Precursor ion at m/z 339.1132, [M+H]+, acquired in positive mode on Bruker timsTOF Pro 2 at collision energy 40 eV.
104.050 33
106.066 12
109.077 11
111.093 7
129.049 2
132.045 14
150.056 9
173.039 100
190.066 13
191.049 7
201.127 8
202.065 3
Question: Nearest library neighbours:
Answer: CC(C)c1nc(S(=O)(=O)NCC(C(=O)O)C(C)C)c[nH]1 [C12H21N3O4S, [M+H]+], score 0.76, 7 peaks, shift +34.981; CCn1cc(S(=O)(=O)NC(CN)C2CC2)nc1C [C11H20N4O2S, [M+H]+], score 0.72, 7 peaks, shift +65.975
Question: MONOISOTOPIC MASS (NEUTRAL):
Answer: 338.1049
Question: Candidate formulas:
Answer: C13H16FN6O2P (+0.8 ppm), C15H24Cl2O4 (+2.2 ppm), C14H18N4O4S (+3.1 ppm); 82 CHNOPSFCl formulas within 10 ppm
Question: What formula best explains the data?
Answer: C14H18N4O4S
Question: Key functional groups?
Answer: carboxylic acid; sulfonamide; pyridine; imidazole
Question: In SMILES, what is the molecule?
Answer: CCn1cc(S(=O)(=O)NCCc2cccc(C(=O)O)n2)nc1C
